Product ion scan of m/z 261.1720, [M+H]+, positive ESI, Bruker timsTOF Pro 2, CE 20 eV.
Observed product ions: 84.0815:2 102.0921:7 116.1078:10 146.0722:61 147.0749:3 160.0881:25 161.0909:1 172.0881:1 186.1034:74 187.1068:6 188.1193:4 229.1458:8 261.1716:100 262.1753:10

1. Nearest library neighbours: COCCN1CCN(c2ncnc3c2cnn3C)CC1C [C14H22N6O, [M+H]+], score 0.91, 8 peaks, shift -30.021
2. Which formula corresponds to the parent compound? C14H20N4O
3. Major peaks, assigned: 229.1458 C13H17N4+; 188.1193 C11H14N3+; 186.1034 C11H12N3+; 160.0881 C9H10N3+; 146.0722 C8H8N3+; 116.1078 C6H14NO+; 102.0921 C5H12NO+
4. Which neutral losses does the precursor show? CH4O (methanol) to 229.1458
5. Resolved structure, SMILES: COCCN1CCN(c2ccc(C#N)cn2)CC1C
